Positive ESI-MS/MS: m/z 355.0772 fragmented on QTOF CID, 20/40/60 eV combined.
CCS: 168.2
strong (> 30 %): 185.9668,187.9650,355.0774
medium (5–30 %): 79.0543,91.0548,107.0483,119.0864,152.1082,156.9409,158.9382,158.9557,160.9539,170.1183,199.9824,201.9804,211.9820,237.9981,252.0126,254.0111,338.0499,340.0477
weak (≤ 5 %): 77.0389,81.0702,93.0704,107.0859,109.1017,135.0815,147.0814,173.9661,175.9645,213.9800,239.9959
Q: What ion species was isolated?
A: [M+H]+
Q: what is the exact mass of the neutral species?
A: 354.0691
Q: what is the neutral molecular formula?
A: C14H19BrN4O2
Q: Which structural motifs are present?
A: amide; piperidine; pyrimidine; aryl bromide
Q: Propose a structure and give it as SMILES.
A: C1(C2OCCC2C(N)=O)CCN(c2ncc(Br)cn2)CC1
